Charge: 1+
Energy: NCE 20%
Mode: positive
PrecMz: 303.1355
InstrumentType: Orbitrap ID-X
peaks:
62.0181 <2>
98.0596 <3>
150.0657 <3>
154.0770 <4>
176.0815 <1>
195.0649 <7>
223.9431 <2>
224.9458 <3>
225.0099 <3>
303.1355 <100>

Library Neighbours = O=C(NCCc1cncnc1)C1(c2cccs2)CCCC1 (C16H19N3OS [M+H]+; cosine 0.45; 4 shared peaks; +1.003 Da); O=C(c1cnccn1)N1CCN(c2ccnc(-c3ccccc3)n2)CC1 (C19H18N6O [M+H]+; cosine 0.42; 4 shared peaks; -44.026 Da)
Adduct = [M+H]+
Formula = C14H15FN6O
Fragments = 154.0770 C7H9FN3+; 150.0657 C7H8N3O+
Rdbe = 10
Smiles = Cc1ncnc(N2CCN(C(=O)c3cnccn3)CC2)c1F
Name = 5-fluoro-4-methyl-6-[4-(pyrazine-2-carbonyl)piperazin-1-yl]pyrimidine
